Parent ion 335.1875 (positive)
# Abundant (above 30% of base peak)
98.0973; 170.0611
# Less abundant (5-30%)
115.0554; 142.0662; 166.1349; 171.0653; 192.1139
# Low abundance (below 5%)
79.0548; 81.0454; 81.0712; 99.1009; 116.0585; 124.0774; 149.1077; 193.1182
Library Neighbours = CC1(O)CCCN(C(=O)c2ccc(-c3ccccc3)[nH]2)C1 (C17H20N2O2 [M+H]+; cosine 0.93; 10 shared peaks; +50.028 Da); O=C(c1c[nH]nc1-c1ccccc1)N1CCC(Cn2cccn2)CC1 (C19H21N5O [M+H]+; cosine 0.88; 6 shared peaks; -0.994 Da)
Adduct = [M+H]+
Formula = C20H22N4O
Precursor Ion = C20H23N4O+
Fragments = 192.1139 C10H14N3O+; 170.0611 C11H8NO+; 166.1349 C9H16N3+; 142.0662 C10H8N+; 98.0973 C6H12N+
Smiles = O=C(c1ccc(-c2ccccc2)[nH]1)N1CCC(Cn2cccn2)CC1
Instrument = Bruker timsTOF Pro 2
Collision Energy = 40 eV
Ccs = 183.2
